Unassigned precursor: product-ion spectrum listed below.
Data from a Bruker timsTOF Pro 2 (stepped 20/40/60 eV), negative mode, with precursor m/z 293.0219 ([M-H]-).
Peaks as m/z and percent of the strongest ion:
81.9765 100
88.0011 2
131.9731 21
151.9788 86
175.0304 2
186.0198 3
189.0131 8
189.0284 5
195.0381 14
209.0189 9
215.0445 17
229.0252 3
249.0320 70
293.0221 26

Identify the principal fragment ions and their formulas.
249.0320 C9H8F3N2OS-, 209.0189 C9H6FN2OS-, 189.0131 C9H5N2OS-, 151.9788 C4HF3NS-, 131.9731 C4F2NS-
Identify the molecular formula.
C10H9F3N2O3S
What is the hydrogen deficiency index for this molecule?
6
Present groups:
carboxylic acid, amide, thiazole, trifluoromethyl
Molecular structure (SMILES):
O=C(O)C1(C(=O)NCc2nc(C(F)(F)F)cs2)CC1
